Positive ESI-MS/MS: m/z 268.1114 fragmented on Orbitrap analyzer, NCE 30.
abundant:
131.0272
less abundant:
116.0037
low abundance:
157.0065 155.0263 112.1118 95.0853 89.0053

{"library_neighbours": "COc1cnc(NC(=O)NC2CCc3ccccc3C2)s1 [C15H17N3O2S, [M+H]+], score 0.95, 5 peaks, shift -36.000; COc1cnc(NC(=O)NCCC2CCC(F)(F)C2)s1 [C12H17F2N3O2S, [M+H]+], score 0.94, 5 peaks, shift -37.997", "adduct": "[M+H]+", "neutral_mass": "267.1041", "formula": "C12H17N3O2S", "fragments": "157.0065 C5H5N2O2S+, 131.0272 C4H7N2OS+, 116.0037 C3H4N2OS+", "smiles": "COc1cnc(NC(=O)NCC2CC=CCC2)s1"}
